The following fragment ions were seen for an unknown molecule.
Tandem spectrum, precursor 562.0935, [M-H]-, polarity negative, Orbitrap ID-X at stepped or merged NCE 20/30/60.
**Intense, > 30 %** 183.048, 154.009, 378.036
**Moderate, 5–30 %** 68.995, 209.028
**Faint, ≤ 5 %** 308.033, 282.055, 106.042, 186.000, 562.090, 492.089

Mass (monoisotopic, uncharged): 563.1001. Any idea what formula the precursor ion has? C25H19F7NO4S-. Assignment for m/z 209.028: C10H9O3S-. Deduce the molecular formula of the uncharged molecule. C25H20F7NO4S. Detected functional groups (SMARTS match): amide, sulfone, alcohol, benzene ring, trifluoromethyl, aryl fluoride. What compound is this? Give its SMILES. CCS(=O)(=O)c1ccc(CC(=O)Nc2ccc(-c3ccc(C(O)(C(F)(F)F)C(F)(F)F)cc3F)cc2)cc1.
